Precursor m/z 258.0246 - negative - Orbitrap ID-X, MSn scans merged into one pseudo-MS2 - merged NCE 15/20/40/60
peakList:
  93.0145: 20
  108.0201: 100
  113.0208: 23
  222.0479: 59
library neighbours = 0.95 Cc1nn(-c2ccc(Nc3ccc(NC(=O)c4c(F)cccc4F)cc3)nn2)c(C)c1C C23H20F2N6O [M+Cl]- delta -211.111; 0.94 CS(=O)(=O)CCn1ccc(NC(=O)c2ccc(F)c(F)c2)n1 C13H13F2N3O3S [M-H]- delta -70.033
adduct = [M+Cl]-
formula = C10H7F2N3O
precursor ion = C10H7ClF2N3O-
fragments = 222.0479 C10H6F2N3O-, 113.0208 C6H3F2-, 108.0201 C4H2N3O-, 93.0145 C6H2F-
rdbe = 8
name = CRAC intermediate 1
smiles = O=C(Nc1ccn[nH]1)c1c(F)cccc1F
